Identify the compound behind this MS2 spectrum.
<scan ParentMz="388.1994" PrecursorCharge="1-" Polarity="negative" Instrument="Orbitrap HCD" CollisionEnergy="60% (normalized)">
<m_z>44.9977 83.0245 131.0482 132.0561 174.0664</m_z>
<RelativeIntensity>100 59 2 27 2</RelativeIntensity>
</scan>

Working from [M+HCOO]-: M = 388.1994 - 44.9982 = 343.2012 Da.
Filtering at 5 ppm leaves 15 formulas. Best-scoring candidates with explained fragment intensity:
C18H25N5O2 +1.1 ppm, 99%
C15H26FN5O3 -2.2 ppm, 99%
C13H26ClN9 +3.6 ppm, 99%
Spectrum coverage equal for C18H25N5O2 and C13H26ClN9. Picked C18H25N5O2, +1.1 ppm, RDBE 9.
Sub-formulas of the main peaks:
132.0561 C7H6N3-, loss of C12H20N2O4
83.0245 C3H3N2O-, loss of C16H23N3O3
These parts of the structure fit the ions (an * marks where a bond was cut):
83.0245 *c1noc(C)n1
All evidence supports C18H25N5O2 with the connectivity Cc1nc(-c2cccc(NC(=O)NCCC3CCN(C)CC3)c2)no1.
